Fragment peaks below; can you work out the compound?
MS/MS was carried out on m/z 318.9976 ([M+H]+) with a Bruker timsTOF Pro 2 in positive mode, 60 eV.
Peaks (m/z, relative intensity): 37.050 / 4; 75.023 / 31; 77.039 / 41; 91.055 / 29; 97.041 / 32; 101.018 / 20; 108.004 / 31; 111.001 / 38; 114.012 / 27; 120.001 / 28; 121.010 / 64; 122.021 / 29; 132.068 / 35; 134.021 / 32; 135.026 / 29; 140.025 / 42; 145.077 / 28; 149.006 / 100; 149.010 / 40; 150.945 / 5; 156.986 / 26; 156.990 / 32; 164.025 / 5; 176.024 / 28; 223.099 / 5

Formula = C11H11ClN2O3S2
Smiles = c1ccc(SCc2nc(CS(C)(=O)=O)no2)cc1Cl
